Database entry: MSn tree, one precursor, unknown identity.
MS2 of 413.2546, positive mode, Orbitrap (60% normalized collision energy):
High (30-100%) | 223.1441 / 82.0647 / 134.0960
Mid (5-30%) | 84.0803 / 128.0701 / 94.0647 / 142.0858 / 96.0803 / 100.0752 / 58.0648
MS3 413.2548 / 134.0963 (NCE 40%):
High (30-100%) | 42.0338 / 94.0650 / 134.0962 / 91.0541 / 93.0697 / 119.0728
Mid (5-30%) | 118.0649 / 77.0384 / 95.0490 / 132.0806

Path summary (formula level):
C23H33N4O3+, minus C14H21N3O3 gives C9H12N+
How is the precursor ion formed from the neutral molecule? [M+H]+. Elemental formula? C23H32N4O3. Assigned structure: CN1CC2(CC3CCC(C2)N3CC(=O)N2CCN(c3ccccc3)CC2)OCC1=O.
